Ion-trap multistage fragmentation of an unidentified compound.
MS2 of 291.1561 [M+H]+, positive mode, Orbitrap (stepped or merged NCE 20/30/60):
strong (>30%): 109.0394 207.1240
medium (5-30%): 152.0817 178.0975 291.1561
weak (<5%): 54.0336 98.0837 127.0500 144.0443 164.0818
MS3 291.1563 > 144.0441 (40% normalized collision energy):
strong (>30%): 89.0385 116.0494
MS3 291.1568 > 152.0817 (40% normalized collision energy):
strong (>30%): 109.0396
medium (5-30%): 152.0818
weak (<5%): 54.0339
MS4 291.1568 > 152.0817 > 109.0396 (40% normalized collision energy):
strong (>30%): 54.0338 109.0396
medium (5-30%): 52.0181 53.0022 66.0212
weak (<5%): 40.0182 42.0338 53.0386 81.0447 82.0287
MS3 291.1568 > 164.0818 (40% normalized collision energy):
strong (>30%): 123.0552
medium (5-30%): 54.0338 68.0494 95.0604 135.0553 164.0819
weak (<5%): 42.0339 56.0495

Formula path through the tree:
C13H19N6O2+ -(C6H9N3O)-> C7H10N3O+ -(C2H5N)-> C5H5N2O+
C13H19N6O2+ -(C5H9N3O)-> C8H10N3O+
Molecular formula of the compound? C13H18N6O2
Molecular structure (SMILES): c1(CN2CCN(C(=O)c3ccnn3C)CC2)noc(C)n1
